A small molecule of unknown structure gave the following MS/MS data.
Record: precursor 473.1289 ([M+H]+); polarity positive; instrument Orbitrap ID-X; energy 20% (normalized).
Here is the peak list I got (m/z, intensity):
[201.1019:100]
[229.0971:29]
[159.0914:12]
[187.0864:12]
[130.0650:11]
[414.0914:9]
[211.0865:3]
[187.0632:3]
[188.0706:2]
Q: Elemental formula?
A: C22H18F6N2O3
Q: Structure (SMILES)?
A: FC(F)(F)c1cc(COC(=O)C(Cc2c[nH]c3ccccc23)NC(C)=O)cc(C(F)(F)F)c1
